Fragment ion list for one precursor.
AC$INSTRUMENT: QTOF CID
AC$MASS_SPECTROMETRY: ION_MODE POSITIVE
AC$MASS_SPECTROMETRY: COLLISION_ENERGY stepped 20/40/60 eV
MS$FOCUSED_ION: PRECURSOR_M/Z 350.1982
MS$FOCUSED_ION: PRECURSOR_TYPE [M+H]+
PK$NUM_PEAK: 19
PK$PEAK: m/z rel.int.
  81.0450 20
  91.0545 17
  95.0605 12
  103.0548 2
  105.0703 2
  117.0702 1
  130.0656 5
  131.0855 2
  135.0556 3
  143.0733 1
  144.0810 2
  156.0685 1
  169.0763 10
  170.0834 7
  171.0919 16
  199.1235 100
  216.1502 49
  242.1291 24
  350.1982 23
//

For [M+H]+ the neutral molecule weighs 350.1982 - 1.0073 = 349.1909.
29 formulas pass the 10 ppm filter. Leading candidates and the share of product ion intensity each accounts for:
C17H24FN5O2 -1.4 ppm, 100%
C20H23N5O +1.9 ppm, 98%
C18H28N3O2P -2.8 ppm, 98%
C17H27N5OS -7.8 ppm, 98%
Rather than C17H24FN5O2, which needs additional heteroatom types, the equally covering C20H23N5O is selected (+1.9 ppm, RDBE 12).
MS2 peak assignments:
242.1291 C14H16N3O+, loss of C6H8N2
216.1502 C13H18N3+, loss of C7H6N2O
199.1235 C13H15N2+, loss of C7H9N3O
91.0545 C7H7+, loss of C13H17N5O; benzyl/tropylium
81.0450 C4H5N2+, loss of C16H19N3O
Answer: 3-{[1-(3-phenylpropyl)-1H-imidazol-2-yl]methyl}-1-[(pyridin-3-yl)methyl]urea; C20H23N5O; O=C(NCc1cccnc1)NCc1nccn1CCCc1ccccc1
